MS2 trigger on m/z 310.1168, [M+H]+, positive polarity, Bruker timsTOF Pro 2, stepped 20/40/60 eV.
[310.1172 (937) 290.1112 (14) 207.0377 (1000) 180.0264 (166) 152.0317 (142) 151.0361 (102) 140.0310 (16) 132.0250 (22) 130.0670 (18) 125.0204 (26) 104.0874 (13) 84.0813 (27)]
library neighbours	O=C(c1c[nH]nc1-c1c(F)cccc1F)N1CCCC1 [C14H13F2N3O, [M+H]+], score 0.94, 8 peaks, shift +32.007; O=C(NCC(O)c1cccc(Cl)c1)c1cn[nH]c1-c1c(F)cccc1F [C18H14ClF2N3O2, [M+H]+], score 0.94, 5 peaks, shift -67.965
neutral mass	309.1089
candidate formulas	C15H14F3N3O (+2.0 ppm), C11H16N7O2P (-2.5 ppm), C9H16F5N3O3 (-5.4 ppm), C17H15N3O3 (-5.9 ppm), C12H18F3N3OS (-8.9 ppm); 41 CHNOPSFCl formulas within 10 ppm
formula	C15H14F3N3O
smiles	O=C(c1c[nH]nc1-c1c(F)cccc1F)N1CCCC1CF
